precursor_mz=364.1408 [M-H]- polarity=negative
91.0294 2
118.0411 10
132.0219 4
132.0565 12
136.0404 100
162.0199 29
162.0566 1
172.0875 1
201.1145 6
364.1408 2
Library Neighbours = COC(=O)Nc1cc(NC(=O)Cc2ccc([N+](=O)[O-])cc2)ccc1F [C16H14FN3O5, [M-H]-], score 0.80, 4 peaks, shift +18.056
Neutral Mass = 365.1488
Formula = C19H19N5O3
Fragments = 201.1145 C11H13N4-, 162.0199 C8H4NO3-, 136.0404 C7H6NO2-, 132.0565 C7H6N3-, 118.0411 C6H4N3-
Smiles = O=C(Cc1ccc([N+](=O)[O-])cc1)N1CCCC(c2nnc3ccccn23)C1
Instrument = Bruker timsTOF Pro 2
Collision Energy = 40 eV
Ccs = 192.1
